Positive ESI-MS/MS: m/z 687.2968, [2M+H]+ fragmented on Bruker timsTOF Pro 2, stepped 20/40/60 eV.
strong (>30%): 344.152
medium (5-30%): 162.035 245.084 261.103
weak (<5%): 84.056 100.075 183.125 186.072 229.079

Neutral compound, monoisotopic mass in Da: 343.1445. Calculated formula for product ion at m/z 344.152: C17H19FN5O2+. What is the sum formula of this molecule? C17H18FN5O2. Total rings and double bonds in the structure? 11. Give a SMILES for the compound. COC1CC(c2nncn2C)N(C(=O)c2cc3c(F)cccc3[nH]2)C1. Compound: 4-fluoro-2-[(2S,4R)-4-methoxy-2-(4-methyl-4H-1,2,4-triazol-3-yl)pyrrolidine-1-carbonyl]-1H-indole.
